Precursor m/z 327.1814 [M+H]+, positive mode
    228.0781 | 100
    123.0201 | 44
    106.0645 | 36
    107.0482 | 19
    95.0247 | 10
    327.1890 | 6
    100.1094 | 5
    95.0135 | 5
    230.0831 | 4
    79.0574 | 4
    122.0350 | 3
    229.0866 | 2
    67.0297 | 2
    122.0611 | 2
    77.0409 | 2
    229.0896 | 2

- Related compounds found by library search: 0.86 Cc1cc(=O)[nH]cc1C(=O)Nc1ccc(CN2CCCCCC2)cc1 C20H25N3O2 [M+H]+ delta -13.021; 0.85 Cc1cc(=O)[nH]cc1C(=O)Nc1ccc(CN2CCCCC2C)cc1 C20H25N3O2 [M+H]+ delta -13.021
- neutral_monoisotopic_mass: 326.1743
- Possible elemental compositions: C18H22N4O2 (-0.5 ppm), C18H30OS2 (+1.0 ppm), C16H21F3N4 (+7.0 ppm), C10H27ClN8S (-8.2 ppm), C10H23FN6O5 (+8.4 ppm); 31 CHNOPSFCl formulas within 10 ppm
- Based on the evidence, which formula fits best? C18H22N4O2
- Major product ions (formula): 123.0201 C5H3N2O2+, 106.0645 C7H8N+, 95.0247 C4H3N2O+
- What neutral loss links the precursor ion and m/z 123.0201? C13H20N2
- Name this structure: N-{4-[(3-methylpiperidin-1-yl)methyl]phenyl}-6-oxo-1,6-dihydropyridazine-3-carboxamide
- Proposed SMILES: CC1CCCN(Cc2ccc(NC(=O)c3ccc(=O)[nH]n3)cc2)C1
- Instrument: Bruker timsTOF Pro 2
- Collision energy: stepped 20/40/60 eV
- Collision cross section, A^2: 189.1
